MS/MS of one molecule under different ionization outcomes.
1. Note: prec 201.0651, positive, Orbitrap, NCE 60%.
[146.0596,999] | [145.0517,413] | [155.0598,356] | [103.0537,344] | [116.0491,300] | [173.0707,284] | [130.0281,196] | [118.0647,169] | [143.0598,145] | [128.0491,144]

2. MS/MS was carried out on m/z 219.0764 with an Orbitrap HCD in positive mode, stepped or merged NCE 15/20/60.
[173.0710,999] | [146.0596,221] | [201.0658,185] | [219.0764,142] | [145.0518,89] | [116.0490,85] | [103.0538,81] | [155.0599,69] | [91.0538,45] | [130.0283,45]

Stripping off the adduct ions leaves 218.0684 from 201.0651 as [M+H-H2O]+; 218.0691 from 219.0764 as [M+H]+.
Question: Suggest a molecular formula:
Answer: C11H10N2O3
Question: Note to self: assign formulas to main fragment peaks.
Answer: from the [M+H-H2O]+ precursor, 173.0707 C10H9N2O+; 155.0598 C10H7N2+; 143.0598 C9H7N2+; 130.0281 C8H4NO+
Question: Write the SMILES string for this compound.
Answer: Cc1nn(CC(=O)O)c(=O)c2ccccc12
